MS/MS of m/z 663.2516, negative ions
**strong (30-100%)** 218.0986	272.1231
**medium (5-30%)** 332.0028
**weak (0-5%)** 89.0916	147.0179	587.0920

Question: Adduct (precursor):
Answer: [2M-H]-
Question: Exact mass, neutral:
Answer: 332.1285
Question: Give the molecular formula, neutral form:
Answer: C16H17FN4O3
Question: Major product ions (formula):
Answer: 218.0986 C13H13FNO-
Question: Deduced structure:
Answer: Cc1ccc(C(=O)NC2CC(C(=O)O)CC2n2ccnn2)cc1F
Question: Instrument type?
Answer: Bruker timsTOF Pro 2
Question: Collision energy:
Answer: 60 eV
Question: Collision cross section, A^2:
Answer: 275.3
